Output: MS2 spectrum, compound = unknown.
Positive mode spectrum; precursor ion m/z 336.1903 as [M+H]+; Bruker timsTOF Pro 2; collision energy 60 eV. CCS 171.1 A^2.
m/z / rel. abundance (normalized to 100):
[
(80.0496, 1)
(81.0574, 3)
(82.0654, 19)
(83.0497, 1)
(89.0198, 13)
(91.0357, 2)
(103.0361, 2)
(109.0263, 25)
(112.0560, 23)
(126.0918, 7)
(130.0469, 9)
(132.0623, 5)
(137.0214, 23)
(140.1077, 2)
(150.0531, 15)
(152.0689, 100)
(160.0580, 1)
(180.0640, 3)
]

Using [M+H]+, the arithmetic 336.1903 - 1.0073 gives 335.1830 Da for M.
Within 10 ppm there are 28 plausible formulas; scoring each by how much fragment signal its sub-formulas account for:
C10H22FN9O3 +0.2 ppm, 85%
C15H24F3N3O2 +2.9 ppm, 100%
C13H21N9O2 +3.6 ppm, 86%
C17H25N3O4 -4.4 ppm, 80%
C20H24F3N -9.1 ppm, 96%
Evidence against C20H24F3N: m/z 126.0918 is matched only by C7H12NO+ from C15H24F3N3O2.
Best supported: C15H24F3N3O2, mass error +2.9 ppm, RDBE 4.
Here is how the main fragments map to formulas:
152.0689 C6H9F3N+, loss of C9H16N2O2
150.0531 C6H7F3N+, loss of C9H18N2O2
137.0214 C5H4F3O+, loss of C10H21N3O
112.0560 C6H7FN+, loss of C9H18F2N2O2
109.0263 C4H4F3+, loss of C11H21N3O2
89.0198 C4H3F2+, loss of C11H22FN3O2
82.0654 C5H8N+, loss of C10H17F3N2O2
Which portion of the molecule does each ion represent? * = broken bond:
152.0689 *C1CN(C)CC1C(F)(F)F
150.0531 *C1CN(C)CC1C(F)(F)F
Correct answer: N1(C(=O)C2CN(C)CC2C(F)(F)F)CCC(CC(=O)NC)CC1 with formula C15H24F3N3O2
